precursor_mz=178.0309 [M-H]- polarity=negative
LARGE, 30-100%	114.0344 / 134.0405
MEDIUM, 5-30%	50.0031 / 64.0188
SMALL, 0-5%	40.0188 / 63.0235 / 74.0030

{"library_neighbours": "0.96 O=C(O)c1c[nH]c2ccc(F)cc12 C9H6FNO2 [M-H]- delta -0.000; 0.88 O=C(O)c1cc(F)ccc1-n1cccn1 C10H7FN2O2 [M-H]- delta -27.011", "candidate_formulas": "C9H6FNO2 (-0.4 ppm), C4H7ClFN5 (+4.3 ppm)", "formula": "C9H6FNO2", "fragments": "134.0405 C8H5FN-; 114.0344 C8H4N-", "neutral_losses": "CO2 (carbon dioxide) to 134.0405", "rdbe": "7", "name": "5-Fluoroindole-2-carboxylic acid", "smiles": "c1(F)ccc2[nH]c(C(=O)O)cc2c1", "instrument": "Orbitrap ID-X", "collision_energy": "NCE 60%"}
